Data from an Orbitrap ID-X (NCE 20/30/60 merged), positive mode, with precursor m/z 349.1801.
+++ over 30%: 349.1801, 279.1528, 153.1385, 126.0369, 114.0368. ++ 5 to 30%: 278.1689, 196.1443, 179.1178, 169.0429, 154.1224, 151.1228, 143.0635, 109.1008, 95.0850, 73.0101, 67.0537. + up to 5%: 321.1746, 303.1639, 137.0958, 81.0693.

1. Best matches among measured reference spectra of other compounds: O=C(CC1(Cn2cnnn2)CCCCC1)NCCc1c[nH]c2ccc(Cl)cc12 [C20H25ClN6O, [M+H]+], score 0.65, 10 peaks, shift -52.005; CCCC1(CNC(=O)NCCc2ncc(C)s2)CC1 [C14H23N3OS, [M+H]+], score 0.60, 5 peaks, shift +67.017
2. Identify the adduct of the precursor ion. [M+H]+
3. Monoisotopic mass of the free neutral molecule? 348.1732
4. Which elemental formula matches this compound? C16H24N6OS
5. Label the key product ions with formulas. 279.1528 C15H23N2OS+, 154.1224 C9H16NO+, 143.0635 C6H11N2S+, 126.0369 C6H8NS+, 114.0368 C5H8NS+, 109.1008 C8H13+, 95.0850 C7H11+, 67.0537 C5H7+
6. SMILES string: c1nnnn1CC1(CC(=O)NCCc2nc(C)cs2)CCCCC1
